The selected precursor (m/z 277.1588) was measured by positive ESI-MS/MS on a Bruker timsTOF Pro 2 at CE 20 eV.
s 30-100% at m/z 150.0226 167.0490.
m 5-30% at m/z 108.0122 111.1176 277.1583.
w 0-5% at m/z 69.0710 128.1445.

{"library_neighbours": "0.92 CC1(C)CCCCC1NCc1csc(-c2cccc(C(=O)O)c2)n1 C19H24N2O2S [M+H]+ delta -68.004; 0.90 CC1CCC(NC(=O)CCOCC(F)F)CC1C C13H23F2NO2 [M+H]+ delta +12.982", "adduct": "[M+H]+", "formula": "C12H24N2O3S", "fragments": "150.0226 C4H8NO3S+, 128.1445 C8H18N+, 111.1176 C8H15+, 108.0122 C2H6NO2S+", "rdbe": "2", "groups": "amide; sulfonamide; long alkyl chain", "smiles": "CS(=O)(=O)NCCC(=O)NC1CCCCCCC1"}
